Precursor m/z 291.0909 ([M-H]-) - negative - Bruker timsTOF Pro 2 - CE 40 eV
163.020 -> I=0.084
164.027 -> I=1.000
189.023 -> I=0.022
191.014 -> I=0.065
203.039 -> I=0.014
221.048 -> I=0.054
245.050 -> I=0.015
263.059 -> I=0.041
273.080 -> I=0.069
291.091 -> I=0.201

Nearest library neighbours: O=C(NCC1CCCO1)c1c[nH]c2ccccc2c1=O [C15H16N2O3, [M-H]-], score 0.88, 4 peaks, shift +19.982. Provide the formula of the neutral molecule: C15H17ClN2O2. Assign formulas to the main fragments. 273.080 C15H14ClN2O-; 263.059 C13H12ClN2O2-; 221.048 C11H10ClN2O-; 164.027 C9H7ClN-. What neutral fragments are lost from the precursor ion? H2O (water) to 273.080, C2H4 (ethylene) to 263.059. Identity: 1-(5-chloro-2-methyl-1H-indole-3-carbonyl)-3-methylpyrrolidin-3-ol. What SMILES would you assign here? Cc1[nH]c2ccc(Cl)cc2c1C(=O)N1CCC(C)(O)C1.
